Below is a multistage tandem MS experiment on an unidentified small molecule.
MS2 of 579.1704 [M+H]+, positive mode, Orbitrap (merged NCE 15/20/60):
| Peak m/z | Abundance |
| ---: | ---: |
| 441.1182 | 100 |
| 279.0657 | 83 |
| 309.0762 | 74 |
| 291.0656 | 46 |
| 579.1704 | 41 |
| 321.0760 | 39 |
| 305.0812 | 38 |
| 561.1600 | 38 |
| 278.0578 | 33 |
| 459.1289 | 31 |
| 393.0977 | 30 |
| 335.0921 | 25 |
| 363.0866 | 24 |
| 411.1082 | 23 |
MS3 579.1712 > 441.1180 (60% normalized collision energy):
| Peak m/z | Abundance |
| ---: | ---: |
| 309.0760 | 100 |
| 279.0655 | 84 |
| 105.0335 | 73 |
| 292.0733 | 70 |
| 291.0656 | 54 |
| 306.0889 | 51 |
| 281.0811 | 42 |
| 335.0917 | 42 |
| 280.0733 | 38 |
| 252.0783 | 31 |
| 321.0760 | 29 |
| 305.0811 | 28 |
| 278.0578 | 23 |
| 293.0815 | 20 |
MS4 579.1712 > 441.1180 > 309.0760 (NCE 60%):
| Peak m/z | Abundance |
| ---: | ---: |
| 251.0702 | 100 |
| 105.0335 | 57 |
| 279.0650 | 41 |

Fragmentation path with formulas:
C27H31O14+ -(C4H10O5)-> C23H21O9+ -(C5H8O4)-> C18H13O5+
formula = C27H30O14
smiles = O=c1cc(-c2ccccc2)oc2c(C3OC(CO)C(O)C(O)C3O)c(O)c(C3OC(CO)C(O)C(O)C3O)c(O)c12
name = chrisin-6,8-C-glycoside
